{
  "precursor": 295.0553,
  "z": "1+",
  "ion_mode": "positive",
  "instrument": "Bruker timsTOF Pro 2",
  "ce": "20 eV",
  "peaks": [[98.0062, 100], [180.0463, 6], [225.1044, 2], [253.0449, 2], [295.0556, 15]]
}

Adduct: [M+H]+
Formula: C13H11FN2O3S
Rdbe: 9
Smiles: C(C)(=O)Nc1ccc(F)c(C(=O)OCc2cncs2)c1
